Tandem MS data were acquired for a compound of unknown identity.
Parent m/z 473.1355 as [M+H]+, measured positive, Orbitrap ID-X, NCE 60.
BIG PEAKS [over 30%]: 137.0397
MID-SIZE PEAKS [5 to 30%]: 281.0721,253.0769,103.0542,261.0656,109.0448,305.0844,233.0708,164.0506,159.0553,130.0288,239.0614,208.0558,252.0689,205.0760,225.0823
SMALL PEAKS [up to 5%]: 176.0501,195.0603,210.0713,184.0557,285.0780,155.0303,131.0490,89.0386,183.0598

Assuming [M+H]+, what neutral mass results? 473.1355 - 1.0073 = 472.1282 Da.
Candidates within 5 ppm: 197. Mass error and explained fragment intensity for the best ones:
C19H17F5N6O3 0.0 ppm, 100%
C23H21FN2O8 +0.1 ppm, 100%
C18H18FN10O3P -0.6 ppm, 100%
C22H16F4N6O2 +2.4 ppm, 100%
Fragment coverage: C22H16F4N6O2 equals C19H17F5N6O3. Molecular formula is C22H16F4N6O2 (+2.4 ppm, RDBE 16).
So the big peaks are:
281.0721 C16H10FN2O2+, loss of C6H7F3N4
261.0656 C16H9N2O2+, loss of C6H8F4N4
253.0769 C15H10FN2O+, loss of C7H7F3N4O
137.0397 C8H6FO+, loss of C14H11F3N6O
109.0448 C7H6F+, loss of C15H11F3N6O2; fluorobenzyl
Spectrum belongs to Fluzoparib (C22H16F4N6O2); structure given as O=C(c1cc(Cc2n[nH]c(=O)c3ccccc23)ccc1F)N1CCn2nc(C(F)(F)F)nc2C1.
